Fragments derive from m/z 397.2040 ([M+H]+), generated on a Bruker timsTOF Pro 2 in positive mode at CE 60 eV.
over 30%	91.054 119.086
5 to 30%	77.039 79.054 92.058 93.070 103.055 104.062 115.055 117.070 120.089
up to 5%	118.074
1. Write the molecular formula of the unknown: C22H25FN4O2
2. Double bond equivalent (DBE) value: 12
3. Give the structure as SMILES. CCc1ccc(Cn2nnc(C(=O)NCCc3ccc(F)c(OC)c3)c2C)cc1
4. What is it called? 1-[(4-ethylphenyl)methyl]-N-[2-(4-fluoro-3-methoxyphenyl)ethyl]-5-methyl-1H-1,2,3-triazole-4-carboxamide
